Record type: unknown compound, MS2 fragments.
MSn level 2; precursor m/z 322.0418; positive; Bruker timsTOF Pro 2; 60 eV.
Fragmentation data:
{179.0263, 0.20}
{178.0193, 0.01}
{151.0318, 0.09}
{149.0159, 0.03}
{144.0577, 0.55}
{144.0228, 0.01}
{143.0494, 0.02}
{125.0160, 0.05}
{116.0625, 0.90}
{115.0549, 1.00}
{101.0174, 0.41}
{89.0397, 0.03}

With [M+H]+ as the ion type, we get M = 322.0418 - 1.0073 = 321.0345.
Mass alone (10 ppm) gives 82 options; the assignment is C14H12ClN3O2S, error +2.0 ppm, RDBE 10.
Product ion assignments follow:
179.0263 C10H8ClO+, loss of C4H5N3OS
125.0160 C7H6Cl+, loss of C7H7N3O2S; chlorobenzyl
116.0625 C9H8+, loss of C5H5ClN3O2S
115.0549 C9H7+, loss of C5H6ClN3O2S
101.0174 C3H5N2S+, loss of C11H8ClNO2
Substructure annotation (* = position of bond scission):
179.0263 *C(C)c1cc2cc(Cl)ccc2o1
101.0174 *c1snnc1C
Answer: C14H12ClN3O2S, c1cc2oc(C(C)NC(=O)c3snnc3C)cc2cc1Cl
